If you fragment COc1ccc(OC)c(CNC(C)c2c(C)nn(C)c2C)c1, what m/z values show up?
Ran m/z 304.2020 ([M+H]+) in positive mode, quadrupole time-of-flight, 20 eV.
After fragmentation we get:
95.0627 : 3 / 131.0874 : 3 / 133.1034 : 6 / 137.1082 : 100 / 151.0739 : 12 / 194.1195 : 21 / 247.1449 : 3 / 304.2010 : 36
Ion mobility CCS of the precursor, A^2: 256.2
